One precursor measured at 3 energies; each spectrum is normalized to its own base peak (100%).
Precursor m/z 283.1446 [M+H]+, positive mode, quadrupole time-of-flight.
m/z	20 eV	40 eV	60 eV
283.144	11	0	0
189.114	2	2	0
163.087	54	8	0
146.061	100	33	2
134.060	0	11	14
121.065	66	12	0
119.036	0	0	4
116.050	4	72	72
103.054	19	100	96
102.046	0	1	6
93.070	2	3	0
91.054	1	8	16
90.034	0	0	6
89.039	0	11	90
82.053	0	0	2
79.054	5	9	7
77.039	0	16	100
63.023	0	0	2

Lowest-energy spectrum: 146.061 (C9H8NO+) on top. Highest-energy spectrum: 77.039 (C6H5+) on top.
{"fragments": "163.087 C9H11N2O+; 146.061 C9H8NO+; 134.060 C8H8NO+; 121.065 C8H9O+; 116.050 C8H6N+; 103.054 C8H7+; 91.054 C7H7+; 89.039 C7H5+", "formula": "C17H18N2O2", "smiles": "COc1cc(C#N)ccc1CNC(CO)c1ccccc1"}
